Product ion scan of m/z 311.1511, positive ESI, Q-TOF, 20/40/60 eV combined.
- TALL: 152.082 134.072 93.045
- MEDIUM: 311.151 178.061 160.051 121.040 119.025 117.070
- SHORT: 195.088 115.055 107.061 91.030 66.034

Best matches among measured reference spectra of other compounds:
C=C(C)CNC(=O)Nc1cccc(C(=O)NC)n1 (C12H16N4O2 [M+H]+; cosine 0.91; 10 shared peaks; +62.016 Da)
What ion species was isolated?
[M+H]+
Suggest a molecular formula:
C17H18N4O2
Composition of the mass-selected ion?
C17H19N4O2+
Which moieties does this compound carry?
amide, urea, benzene ring, pyridine
What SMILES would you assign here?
CNC(=O)c1cccc(NC(=O)NC2Cc3ccccc3C2)n1
